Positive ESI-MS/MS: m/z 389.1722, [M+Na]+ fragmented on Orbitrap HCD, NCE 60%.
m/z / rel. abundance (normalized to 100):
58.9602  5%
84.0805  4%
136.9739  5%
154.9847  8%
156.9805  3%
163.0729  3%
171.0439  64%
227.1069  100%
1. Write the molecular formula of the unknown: C23H26O4
2. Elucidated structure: CC1(C)CC(=O)C(C2C3=C(CC(C)(C)CC3=O)Oc3ccccc32)C(=O)C1
